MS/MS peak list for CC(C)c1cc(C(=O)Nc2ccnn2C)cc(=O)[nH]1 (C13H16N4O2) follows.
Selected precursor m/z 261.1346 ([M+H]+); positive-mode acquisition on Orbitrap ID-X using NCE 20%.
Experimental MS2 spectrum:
| m/z | rel. int. | ion |
|---|---|---|
| 99.055 | 4 |  |
| 164.070 | 9 | C9H10NO2+ |
| 261.134 | 100 | C13H17N4O2+ |
